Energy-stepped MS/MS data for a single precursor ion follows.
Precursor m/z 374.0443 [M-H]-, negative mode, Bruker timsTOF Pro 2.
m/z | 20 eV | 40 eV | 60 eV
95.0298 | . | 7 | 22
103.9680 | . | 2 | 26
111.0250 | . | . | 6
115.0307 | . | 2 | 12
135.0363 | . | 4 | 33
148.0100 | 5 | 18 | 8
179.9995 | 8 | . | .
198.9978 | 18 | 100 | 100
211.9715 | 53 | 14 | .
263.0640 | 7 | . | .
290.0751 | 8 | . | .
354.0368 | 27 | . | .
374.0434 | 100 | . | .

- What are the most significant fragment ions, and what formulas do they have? 354.0368 C17H12N3O2S2-, 95.0298 C6H4F-
- Molecular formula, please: C17H14FN3O2S2
- What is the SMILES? O=S(=O)(Nc1nnc(C2(c3ccccc3)CC2)s1)c1ccccc1F
- Compound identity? 2-fluoro-N-[5-(1-phenylcyclopropyl)-1,3,4-thiadiazol-2-yl]benzene-1-sulfonamide
